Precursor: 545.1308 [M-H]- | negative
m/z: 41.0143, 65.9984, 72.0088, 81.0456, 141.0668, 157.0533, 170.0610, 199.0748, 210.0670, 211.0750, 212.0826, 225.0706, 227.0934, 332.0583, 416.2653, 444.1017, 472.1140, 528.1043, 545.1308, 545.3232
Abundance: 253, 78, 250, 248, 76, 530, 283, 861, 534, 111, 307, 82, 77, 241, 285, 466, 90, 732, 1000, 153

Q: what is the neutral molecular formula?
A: C25H22ClF3N6O3
Q: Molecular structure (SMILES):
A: Cc1ccn(-c2cc(Cl)ccc2C(Oc2cc(-c3ccc(CC(N)C(=O)O)cc3)nc(N)n2)C(F)(F)F)n1
Q: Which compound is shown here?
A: Telotristat
Q: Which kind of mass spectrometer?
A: Orbitrap ID-X, MSn scans merged into one pseudo-MS2
Q: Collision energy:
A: NCE 20/30/40/60 merged
